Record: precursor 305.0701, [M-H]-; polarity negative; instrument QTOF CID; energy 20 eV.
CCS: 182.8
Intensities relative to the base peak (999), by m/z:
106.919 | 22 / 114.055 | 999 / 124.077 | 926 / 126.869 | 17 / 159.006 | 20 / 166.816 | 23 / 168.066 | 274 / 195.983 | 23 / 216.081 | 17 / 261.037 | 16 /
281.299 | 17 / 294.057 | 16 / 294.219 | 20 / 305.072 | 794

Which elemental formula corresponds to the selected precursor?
C15H14ClN2O3-
What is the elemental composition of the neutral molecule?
C15H15ClN2O3
Degree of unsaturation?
9
Q: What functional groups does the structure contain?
carboxylic acid, tertiary amine, benzene ring, pyrrolidine, aryl chloride
Annotation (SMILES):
O=C(O)C1CCCN1Cc1cc(-c2ccc(Cl)cc2)no1
